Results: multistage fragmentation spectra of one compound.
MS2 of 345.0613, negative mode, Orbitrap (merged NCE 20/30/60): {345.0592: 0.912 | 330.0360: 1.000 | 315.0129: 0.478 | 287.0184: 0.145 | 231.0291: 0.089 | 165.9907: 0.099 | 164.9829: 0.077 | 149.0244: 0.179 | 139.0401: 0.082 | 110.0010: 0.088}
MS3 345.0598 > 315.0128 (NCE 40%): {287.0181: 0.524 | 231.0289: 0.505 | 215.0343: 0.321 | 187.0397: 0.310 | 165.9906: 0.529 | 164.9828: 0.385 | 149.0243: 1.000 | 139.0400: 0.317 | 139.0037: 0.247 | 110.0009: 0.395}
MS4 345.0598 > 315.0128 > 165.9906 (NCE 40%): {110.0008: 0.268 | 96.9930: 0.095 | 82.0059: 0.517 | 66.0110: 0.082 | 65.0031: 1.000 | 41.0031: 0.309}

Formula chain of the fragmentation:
C17H13O8- -(C2H6)-> C15H7O8-
1. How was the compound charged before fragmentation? [M-H]-
2. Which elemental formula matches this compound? C17H14O8
3. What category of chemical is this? Flavonoids / O-methylated flavonoids
4. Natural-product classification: Shikimates and Phenylpropanoids > Flavonoids
5. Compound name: Axillarin
6. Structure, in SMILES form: COc1c(O)cc2oc(-c3ccc(O)c(O)c3)c(OC)c(=O)c2c1O
